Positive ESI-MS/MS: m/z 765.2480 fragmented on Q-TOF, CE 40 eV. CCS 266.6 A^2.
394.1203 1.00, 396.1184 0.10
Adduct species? [2M+Na]+
Candidate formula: C19H21N3O3S
Parent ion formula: C38H42N6NaO6S2+
